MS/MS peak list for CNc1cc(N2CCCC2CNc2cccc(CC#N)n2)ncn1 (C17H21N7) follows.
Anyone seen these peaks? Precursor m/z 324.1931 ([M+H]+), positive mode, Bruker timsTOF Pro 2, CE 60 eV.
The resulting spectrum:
-----
> (81.044 1.00) "C4H5N2+"
> (109.063 0.24) "C5H7N3+"
> (117.045 0.21) "C7H5N2+"
> (135.066 0.29) "C6H7N4+"
> (137.083 0.41) "C6H9N4+"
> (149.082 0.62) "C7H9N4+"
> (163.098 0.95) "C8H11N4+"
> (191.129 0.70) "C10H15N4+"
-----
